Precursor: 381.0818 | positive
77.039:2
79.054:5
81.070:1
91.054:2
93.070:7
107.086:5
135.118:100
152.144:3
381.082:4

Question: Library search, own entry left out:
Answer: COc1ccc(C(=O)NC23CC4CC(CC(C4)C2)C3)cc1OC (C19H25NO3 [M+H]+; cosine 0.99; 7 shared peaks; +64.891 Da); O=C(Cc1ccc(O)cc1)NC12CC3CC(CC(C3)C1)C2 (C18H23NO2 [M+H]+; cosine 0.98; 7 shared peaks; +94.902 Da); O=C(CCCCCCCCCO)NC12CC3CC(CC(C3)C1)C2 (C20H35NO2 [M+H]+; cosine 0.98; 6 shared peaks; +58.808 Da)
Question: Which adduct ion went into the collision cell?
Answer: [M+H]+
Question: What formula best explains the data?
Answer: C17H21BrN2O3
Question: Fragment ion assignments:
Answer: 135.118 C10H15+; 107.086 C8H11+; 93.070 C7H9+; 79.054 C6H7+
Question: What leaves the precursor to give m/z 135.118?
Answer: C7H7BrN2O3
Question: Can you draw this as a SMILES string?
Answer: O=C(CNC(=O)c1ccc(Br)o1)NC12CC3CC(CC(C3)C1)C2
Question: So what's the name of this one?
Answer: N-(adamantan-1-yl)-2-[(5-bromofuran-2-yl)formamido]acetamide
Question: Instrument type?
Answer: Bruker timsTOF Pro 2
Question: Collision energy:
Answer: stepped 20/40/60 eV
Question: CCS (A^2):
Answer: 188.4
